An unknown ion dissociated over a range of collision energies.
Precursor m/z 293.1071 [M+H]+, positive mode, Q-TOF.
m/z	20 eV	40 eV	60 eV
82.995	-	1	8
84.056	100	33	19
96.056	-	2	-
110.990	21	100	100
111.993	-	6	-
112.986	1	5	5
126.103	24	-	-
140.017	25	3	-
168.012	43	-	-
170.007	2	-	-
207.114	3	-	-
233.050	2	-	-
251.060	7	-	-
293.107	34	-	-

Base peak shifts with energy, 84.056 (C3H6N3+) first, then 110.990 (C5H3OS+) at the top of the ramp.
Fragment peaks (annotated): 168.012 C7H6NO2S+; 140.017 C6H6NOS+; 126.103 C6H12N3+; 110.990 C5H3OS+; 84.056 C3H6N3+
Formula: C13H16N4O2S
Proper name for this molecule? N-[1-(propan-2-yl)-1H-pyrazol-5-yl]-2-[(thiophen-2-yl)formamido]acetamide
Structure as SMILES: n1(C(C)C)nccc1NC(=O)CNC(=O)c1cccs1
